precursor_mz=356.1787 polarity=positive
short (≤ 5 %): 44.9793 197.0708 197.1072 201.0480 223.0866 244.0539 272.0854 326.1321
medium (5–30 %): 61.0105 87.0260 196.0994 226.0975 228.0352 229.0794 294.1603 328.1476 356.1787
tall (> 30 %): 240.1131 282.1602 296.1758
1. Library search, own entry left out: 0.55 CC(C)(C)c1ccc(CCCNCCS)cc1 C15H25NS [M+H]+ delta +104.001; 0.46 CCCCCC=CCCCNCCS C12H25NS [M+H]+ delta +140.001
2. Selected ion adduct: [M+H]+
3. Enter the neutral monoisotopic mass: 355.1718
4. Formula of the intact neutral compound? C20H25N3OS
5. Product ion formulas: 328.1476 C18H22N3OS+, 296.1758 C18H22N3O+, 294.1603 C18H20N3O+, 282.1602 C17H20N3O+, 240.1131 C14H14N3O+, 226.0975 C13H12N3O+, 196.0994 C13H12N2+, 61.0105 C2H5S+
6. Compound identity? N-(BUTAN-2-YL)-4-[6-(THIOMORPHOLIN-4-YL)PYRIDIN-3-YL]BENZAMIDE
7. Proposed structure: C(C)(CC)NC(=O)c1ccc(-c2ccc(N3CCSCC3)nc2)cc1
8. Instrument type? Orbitrap ID-X
9. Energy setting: NCE 60
